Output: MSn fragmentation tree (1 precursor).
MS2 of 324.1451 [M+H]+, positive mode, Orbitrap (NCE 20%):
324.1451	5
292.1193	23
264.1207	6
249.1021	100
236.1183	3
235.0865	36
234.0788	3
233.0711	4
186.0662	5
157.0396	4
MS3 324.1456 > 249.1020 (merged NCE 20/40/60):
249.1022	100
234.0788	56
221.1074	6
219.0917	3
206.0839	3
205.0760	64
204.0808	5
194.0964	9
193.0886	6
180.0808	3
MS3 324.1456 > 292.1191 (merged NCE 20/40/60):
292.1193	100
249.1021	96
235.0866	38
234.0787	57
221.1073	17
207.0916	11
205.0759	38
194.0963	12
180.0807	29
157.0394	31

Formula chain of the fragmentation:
C17H18N5O2+ -(CH4O)-> C16H14N5O+
Formula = C17H17N5O2
Name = 2-methoxy-N-[3-(1-methyl-1H-1,2,3,4-tetrazol-5-yl)phenyl]-2-phenylacetamide
Smiles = COC(C(=O)Nc1cccc(-c2nnnn2C)c1)c1ccccc1
